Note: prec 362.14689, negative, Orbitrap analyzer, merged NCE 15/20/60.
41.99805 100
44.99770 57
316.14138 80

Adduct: [M+HCOO]-
Candidate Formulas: C15H19N5O3 (-0.3 ppm), C9H20N9O2P (+2.9 ppm), C10H22F3N5OS (-3.2 ppm); 16 CHNOPSFCl formulas within 5 ppm
Formula: C15H19N5O3
Precursor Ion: C16H20N5O5-
Fragments: 316.14138 C15H18N5O3-, 41.99805 CNO-
Smiles: CC(C)NC(=O)c1nc(-c2ccnc(N3CCOCC3)c2)no1
Name: 3-[2-(MORPHOLIN-4-YL)PYRIDIN-4-YL]-N-(PROPAN-2-YL)-1,2,4-OXADIAZOLE-5-CARBOXAMIDE
